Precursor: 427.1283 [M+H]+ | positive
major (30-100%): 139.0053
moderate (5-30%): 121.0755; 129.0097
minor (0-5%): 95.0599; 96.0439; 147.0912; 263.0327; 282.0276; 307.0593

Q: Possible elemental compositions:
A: C20H19ClN6O3 (+0.7 ppm), C13H25ClF2N2O9 (-1.5 ppm), C14H19F4N6O3P (+4.2 ppm), C15H24F5O6P (-4.8 ppm), C20H22Cl2F2N4 (+4.8 ppm); 126 CHNOPSFCl formulas within 5 ppm
Q: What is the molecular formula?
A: C20H19ClN6O3
Q: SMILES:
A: Cn1c(=O)c(C(=O)N2CCN(c3ccccn3)CC2)nn(-c2ccc(Cl)cc2)c1=O
Q: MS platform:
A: Orbitrap ID-X
Q: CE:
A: 60% (normalized)
